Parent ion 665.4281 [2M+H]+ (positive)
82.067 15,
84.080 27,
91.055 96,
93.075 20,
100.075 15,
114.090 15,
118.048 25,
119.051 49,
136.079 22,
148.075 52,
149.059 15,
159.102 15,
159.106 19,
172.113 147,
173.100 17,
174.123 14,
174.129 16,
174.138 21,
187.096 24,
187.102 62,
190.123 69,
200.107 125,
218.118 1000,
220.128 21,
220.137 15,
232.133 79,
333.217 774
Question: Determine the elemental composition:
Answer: C19H28N2O3
Question: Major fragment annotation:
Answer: 187.102 C12H13NO+; 172.113 C12H14N+; 119.051 C8H7O+; 91.055 C7H7+
Question: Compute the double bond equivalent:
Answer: 7
Question: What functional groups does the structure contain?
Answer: amide, alcohol, tertiary amine, benzene ring, morpholine, pyrrolidine
Question: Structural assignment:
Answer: CC1CN(Cc2ccc(C(=O)N3CCCC3CO)cc2)CC(C)O1
Question: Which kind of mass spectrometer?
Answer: Bruker timsTOF Pro 2
Question: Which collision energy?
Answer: 60 eV
Question: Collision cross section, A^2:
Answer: 264.0
